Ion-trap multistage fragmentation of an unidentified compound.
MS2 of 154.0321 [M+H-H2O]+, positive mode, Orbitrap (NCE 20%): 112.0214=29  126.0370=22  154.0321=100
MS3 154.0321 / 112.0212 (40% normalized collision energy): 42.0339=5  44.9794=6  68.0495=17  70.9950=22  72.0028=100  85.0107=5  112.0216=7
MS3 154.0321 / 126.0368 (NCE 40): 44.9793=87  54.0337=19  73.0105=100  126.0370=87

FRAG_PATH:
C7H8NOS+, minus C2H2O gives C5H6NS+
C7H8NOS+, minus CO gives C6H8NS+
Q: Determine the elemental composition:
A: C7H9NO2S
Q: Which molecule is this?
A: 3-(4-methyl-1,3-thiazol-2-yl)propanoic acid
Q: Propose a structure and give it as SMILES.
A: Cc1csc(CCC(=O)O)n1
